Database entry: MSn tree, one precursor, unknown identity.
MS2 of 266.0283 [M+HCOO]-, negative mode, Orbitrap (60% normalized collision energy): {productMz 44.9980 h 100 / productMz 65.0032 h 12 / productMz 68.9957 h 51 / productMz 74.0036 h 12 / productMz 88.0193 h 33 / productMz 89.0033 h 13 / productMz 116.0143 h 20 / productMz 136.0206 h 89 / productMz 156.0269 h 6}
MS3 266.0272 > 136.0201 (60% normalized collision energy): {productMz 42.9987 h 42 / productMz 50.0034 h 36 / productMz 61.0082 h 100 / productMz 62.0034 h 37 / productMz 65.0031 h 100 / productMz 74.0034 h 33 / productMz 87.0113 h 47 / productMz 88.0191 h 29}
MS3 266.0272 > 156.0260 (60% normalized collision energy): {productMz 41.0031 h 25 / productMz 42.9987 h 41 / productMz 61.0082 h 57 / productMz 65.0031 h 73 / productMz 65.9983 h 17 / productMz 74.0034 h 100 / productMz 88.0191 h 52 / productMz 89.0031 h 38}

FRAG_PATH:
C9H7F3NO5- -(C2H4F2O4)-> C7H3FNO-
C9H7F3NO5- -(C2H3FO4)-> C7H4F2NO-
Q: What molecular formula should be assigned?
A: C8H6F3NO3
Q: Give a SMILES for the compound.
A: FC(F)(F)Cn1cccc(C(=O)O)c1=O
